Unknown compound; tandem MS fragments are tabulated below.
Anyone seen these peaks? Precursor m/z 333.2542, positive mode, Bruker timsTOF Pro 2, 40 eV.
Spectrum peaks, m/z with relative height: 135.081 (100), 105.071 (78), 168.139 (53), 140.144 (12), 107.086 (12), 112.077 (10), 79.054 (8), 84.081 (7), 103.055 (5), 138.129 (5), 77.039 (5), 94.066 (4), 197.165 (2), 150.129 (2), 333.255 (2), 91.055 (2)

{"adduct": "[M+H]+", "formula": "C20H32N2O2", "smiles": "COc1ccc(C)cc1CN(C)C(=O)C1CCN(CC(C)C)CC1"}
